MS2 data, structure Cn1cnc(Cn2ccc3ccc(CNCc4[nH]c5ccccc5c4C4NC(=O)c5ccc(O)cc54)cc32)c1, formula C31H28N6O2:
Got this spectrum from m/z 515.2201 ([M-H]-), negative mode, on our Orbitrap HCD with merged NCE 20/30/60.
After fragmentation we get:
146.0244[0.06] 204.0812[0.09] 231.0682[0.47] 232.0760[1.00] 233.0714[0.04]
246.0790[0.05] 247.0867[0.10] 257.0710[0.06] 275.0817[0.99] 515.2182[0.70]
